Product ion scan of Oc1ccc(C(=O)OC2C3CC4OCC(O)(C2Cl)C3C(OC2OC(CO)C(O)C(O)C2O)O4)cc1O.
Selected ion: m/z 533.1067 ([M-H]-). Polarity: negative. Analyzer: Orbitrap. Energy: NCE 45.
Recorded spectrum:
335.0762	3
153.0193	100
152.0112	4
109.0294	29
